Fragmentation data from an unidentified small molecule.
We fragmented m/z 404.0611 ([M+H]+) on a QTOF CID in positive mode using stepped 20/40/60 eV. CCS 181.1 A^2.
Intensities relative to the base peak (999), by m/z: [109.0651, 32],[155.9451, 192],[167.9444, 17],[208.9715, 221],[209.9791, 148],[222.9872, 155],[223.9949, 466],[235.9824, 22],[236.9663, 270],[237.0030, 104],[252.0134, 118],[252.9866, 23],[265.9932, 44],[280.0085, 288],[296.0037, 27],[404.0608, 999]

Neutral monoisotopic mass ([M+H]+): 404.0611 - 1.0073 = 403.0538 Da
Allowing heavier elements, C18H18BrN3O3 fits at +1.7 ppm (RDBE 11).
Interpretation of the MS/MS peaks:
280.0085 C11H11BrN3O+, loss of C7H8O2
252.0134 C10H11BrN3+, loss of C8H8O3
236.9663 C9H6BrN2O+, loss of C9H13NO2
209.9791 C8H7BrN2+, loss of C10H12NO3
208.9715 C8H6BrN2+, loss of C10H13NO3
Annotated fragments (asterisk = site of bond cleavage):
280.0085 *CCN(*)C(=O)c1c(C)nc2ccc(Br)cn12
236.9663 *C(=O)c1c(C)nc2ccc(Br)cn12
209.9791 *c1c(C)nc2ccc(Br)cn12
208.9715 *c1c(C)nc2ccc(Br)cn12
The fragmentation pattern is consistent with Cc1ccc(C2COCCN2C(=O)c2c(C)nc3ccc(Br)cn23)o1, formula C18H18BrN3O3.
